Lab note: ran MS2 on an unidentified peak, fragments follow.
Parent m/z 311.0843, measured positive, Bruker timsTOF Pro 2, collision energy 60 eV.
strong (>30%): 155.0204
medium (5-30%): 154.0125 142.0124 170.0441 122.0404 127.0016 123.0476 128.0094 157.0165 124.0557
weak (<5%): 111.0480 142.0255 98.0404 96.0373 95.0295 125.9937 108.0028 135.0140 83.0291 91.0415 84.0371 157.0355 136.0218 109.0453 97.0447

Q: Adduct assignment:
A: [M+H]+
Q: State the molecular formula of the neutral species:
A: C12H14F4N2OS
Q: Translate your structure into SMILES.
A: CSc1ccc(NCC(=O)N(C)CC(F)(F)F)cc1F
